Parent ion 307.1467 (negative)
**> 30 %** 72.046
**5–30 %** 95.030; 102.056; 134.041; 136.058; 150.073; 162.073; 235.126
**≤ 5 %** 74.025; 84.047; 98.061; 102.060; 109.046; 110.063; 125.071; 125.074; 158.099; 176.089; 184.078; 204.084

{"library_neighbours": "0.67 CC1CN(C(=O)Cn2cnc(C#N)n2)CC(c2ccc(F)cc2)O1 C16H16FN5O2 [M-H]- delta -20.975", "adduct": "[M-H]-", "candidate_formulas": "C16H21FN2O3 (+1.2 ppm), C14H23F3N2S (+1.9 ppm), C11H21F5N2O2 (+5.4 ppm); 27 CHNOPSFCl formulas within 10 ppm", "formula": "C16H21FN2O3", "precursor_ion": "C16H20FN2O3-", "fragments": "235.126 C13H16FN2O-; 162.073 C10H9FN-; 150.073 C9H9FN-; 95.030 C6H4F-; 72.046 C3H6NO-", "smiles": "CN(CCC(=O)O)C(=O)C1CCCN1Cc1ccc(F)cc1", "instrument": "Bruker timsTOF Pro 2", "collision_energy": "40 eV", "ccs": "174.8"}
